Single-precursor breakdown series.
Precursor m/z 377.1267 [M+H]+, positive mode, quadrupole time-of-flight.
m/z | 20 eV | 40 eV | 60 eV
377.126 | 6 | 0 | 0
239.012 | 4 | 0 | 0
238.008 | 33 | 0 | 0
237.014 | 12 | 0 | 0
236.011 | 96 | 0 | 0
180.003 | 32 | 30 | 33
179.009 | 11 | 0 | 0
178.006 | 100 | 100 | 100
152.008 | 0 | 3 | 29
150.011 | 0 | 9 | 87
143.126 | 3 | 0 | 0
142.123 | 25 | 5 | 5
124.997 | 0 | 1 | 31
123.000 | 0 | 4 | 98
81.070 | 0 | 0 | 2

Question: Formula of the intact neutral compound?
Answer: C19H21ClN2O4
Question: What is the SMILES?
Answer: O=C(OCC(=O)N1CCOC2CCCCC21)c1cc2cc(Cl)ccc2[nH]1
Question: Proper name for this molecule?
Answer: 2-(octahydro-2H-1,4-benzoxazin-4-yl)-2-oxoethyl 5-chloro-1H-indole-2-carboxylate
